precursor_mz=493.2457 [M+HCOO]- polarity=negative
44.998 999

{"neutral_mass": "448.2474", "formula": "C26H32N4O3", "rdbe": "13", "smiles": "C1CC(=O)N(Cc2ccccc2)C(c2ccccc2)C1C(=O)N1CCCN(CC(N)=O)CC1", "instrument": "Orbitrap ID-X", "collision_energy": "NCE 15%"}
